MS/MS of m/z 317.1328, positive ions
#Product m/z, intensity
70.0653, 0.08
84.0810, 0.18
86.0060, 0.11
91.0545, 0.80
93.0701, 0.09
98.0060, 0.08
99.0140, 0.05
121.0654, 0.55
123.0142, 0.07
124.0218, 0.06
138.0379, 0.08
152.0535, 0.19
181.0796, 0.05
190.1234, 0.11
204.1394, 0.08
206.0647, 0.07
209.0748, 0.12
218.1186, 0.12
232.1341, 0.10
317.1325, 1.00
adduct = [M+H]+
candidate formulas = C17H20N2O2S (+3.1 ppm), C16H22ClFO3 (+4.3 ppm), C9H24N4O4S2 (+5.1 ppm), C14H24N2O2S2 (-7.6 ppm); 52 CHNOPSFCl formulas within 10 ppm
formula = C17H20N2O2S
precursor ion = C17H21N2O2S+
groups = amide, benzene ring, piperidine, thiazole
smiles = Cc1ccccc1OCC(=O)N1CCCCC1c1nccs1
instrument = Bruker timsTOF Pro 2
collision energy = 20/40/60 eV combined
ccs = 167.5
